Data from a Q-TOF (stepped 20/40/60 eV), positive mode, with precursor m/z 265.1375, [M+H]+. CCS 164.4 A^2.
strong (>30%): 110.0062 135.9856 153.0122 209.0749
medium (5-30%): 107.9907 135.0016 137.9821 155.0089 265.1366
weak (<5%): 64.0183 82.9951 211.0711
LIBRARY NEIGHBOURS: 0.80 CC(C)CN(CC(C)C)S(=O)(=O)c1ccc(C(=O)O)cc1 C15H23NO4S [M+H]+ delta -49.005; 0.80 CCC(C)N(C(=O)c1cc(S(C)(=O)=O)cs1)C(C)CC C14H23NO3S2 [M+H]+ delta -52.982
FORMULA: C14H20N2OS
NAME: N-(butan-2-yl)-N-butyl-4-cyanothiophene-2-carboxamide
SMILES: CCCCN(C(=O)c1cc(C#N)cs1)C(C)CC
